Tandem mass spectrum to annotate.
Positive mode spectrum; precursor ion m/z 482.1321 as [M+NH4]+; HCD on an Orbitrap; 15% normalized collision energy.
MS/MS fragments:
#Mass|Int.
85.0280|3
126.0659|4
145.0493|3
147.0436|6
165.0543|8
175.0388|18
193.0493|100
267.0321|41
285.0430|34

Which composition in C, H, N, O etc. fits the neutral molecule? C18H24O12S. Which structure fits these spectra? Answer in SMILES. OC1C(CO)OC(OC2OC=C(C(=O)O)C3C(O)C=C(COC(=O)SC)C23)C(O)C1O. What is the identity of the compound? paederosidic acid. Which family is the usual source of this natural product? Rubiaceae.
